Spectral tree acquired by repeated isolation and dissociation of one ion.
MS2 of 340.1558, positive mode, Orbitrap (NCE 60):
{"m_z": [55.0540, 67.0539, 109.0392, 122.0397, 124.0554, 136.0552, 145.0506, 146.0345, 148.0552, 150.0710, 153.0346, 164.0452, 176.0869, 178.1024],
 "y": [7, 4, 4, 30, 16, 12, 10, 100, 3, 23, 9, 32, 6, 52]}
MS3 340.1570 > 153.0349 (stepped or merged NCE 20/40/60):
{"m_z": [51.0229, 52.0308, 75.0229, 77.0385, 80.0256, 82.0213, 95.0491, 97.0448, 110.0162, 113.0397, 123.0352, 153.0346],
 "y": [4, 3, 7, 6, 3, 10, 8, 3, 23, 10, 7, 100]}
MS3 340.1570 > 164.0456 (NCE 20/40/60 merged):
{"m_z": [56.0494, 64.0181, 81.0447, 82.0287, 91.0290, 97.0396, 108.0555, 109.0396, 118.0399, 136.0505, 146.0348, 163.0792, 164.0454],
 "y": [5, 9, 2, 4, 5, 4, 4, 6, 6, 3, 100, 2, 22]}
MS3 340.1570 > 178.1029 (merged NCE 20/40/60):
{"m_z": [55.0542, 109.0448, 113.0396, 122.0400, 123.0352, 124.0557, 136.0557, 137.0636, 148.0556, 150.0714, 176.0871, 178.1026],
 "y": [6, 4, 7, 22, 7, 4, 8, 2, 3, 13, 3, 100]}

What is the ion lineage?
C18H19FN5O+ -(C7H6N4O)-> C11H13FN+
{"adduct": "[M+H]+", "formula": "C18H18FN5O", "smiles": "O=C(NC1CCCN(c2ccccc2F)C1)c1cnn2cccnc12"}
